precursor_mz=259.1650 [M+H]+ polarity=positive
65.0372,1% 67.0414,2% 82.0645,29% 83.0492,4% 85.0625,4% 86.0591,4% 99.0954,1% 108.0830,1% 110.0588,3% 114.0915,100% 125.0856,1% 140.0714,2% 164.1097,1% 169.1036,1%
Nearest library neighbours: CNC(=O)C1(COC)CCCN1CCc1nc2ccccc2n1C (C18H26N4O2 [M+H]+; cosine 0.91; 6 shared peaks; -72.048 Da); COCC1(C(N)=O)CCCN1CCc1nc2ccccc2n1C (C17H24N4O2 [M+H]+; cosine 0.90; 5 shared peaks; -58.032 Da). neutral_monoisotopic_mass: 258.1580. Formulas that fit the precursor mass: C12H22N2O4 (-0.9 ppm), C13H23FN2S (+4.4 ppm), C15H21F3 (-7.0 ppm), C8H18N8O2 (+9.5 ppm); 6 CHNOPSFCl formulas within 10 ppm. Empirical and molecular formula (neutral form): C12H22N2O4. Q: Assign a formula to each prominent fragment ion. 114.0915 C6H12NO+; 86.0591 C4H8NO+; 82.0645 C5H8N+. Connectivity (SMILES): COCC1(C(N)=O)CCCN1C(=O)CC(C)(C)O. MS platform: Bruker timsTOF Pro 2. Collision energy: 40 eV. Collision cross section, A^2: 155.0.
